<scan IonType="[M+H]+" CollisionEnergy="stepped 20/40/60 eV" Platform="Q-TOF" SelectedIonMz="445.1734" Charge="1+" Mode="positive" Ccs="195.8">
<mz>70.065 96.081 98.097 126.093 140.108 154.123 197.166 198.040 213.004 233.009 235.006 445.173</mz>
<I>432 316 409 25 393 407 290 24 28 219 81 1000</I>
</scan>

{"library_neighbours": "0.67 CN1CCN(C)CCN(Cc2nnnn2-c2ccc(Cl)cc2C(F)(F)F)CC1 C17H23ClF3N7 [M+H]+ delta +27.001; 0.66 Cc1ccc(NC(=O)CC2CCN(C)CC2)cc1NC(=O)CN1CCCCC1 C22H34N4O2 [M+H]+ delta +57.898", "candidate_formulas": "C21H28Cl2F2N4 (+0.5 ppm), C19H24ClF3N6O (+2.0 ppm), C15H25N8O6P (+6.0 ppm), C29H23F3O (-9.0 ppm); 223 CHNOPSFCl formulas within 10 ppm", "formula": "C19H24ClF3N6O", "fragments": "154.123 C9H16NO+, 140.108 C8H14NO+, 98.097 C6H12N+, 96.081 C6H10N+, 70.065 C4H8N+", "smiles": "CC1COCCN1C1CCN(Cc2nnnn2-c2ccc(Cl)cc2C(F)(F)F)CC1"}
